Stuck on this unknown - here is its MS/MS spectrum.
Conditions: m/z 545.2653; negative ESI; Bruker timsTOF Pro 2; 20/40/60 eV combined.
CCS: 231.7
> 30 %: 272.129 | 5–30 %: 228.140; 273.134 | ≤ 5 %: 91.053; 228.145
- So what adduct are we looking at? [2M-H]-
- Interpreted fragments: 272.129 C16H18NO3-; 228.140 C15H18NO-
- m/z 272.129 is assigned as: C16H18NO3-
- Proposed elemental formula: C16H19NO3
- Structure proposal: O=C(O)c1ccc(CCNC(=O)C2CC=CCC2)cc1
